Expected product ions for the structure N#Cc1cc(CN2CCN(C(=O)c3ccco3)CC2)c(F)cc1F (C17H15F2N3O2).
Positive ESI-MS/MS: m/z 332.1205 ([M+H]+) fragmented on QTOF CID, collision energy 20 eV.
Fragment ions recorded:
[(95.0133,20.6) [C5H3O2+],(113.0714,7.4) [C5H9N2O+],(138.0556,13.4) [C7H8NO2+],(152.0312,9.1) [C8H4F2N+],(164.0712,8.7) [C9H10NO2+],(179.0823,3.5) [C9H11N2O2+],(236.1004,3.0) [C12H12F2N3+],(289.0791,52.5) [C15H11F2N2O2+],(332.1217,100.0) [C17H16F2N3O2+]]
